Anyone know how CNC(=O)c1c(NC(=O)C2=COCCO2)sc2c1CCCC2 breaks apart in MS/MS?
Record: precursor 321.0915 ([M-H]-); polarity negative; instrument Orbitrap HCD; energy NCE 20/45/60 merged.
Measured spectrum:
mz:321.091 int:100 / mz:178.032 int:10 / mz:235.053 int:10 / mz:293.060 int:9 / mz:192.048 int:5 / mz:162.037 int:5 / mz:175.087 int:4 / mz:236.037 int:4 / mz:207.022 int:2 / mz:176.041 int:2 / mz:150.001 int:2
